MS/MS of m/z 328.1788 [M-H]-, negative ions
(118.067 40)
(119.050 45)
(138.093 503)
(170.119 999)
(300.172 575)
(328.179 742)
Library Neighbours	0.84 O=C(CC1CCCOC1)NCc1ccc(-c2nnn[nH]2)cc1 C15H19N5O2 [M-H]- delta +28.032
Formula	C17H23N5O2
Fragments	170.119 C9H16NO2-; 138.093 C8H12NO-; 119.050 C8H7O-; 118.067 C8H8N-
Smiles	c1cc(-c2nnn[nH]2)ccc1CNC(=O)CC1CCC(OC)CC1
Name	2-(4-methoxycyclohexyl)-N-{[4-(1H-1,2,3,4-tetrazol-5-yl)phenyl]methyl}acetamide
Instrument	Bruker timsTOF Pro 2
Collision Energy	20/40/60 eV combined
Ccs	189.2
